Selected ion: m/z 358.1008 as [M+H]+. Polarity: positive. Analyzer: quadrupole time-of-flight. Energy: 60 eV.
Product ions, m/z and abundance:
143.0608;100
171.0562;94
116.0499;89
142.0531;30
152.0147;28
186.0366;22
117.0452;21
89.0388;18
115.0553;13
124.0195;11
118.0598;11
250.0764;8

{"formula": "C18H13F2N3O3", "smiles": "COC(=O)c1cc(NC(=O)c2ccc(-n3cccn3)cc2)c(F)cc1F", "name": "methyl 2,4-difluoro-5-[4-(1H-pyrazol-1-yl)benzamido]benzoate"}
